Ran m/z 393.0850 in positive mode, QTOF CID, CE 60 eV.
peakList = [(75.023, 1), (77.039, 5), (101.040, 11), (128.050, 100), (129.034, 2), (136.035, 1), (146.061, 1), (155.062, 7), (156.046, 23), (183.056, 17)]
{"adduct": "[M+H]+", "formula": "C20H16N4OS2", "fragments": "183.056 C11H7N2O+; 155.062 C10H7N2+; 77.039 C6H5+", "diagnostic_ions": "77.039 = phenyl", "groups": "amide; benzene ring; thiophene; thiazole; pyrimidine", "smiles": "Cc1ccc(-c2nc(NC(=O)c3ccccc3-c3cncnc3)sc2C)s1"}
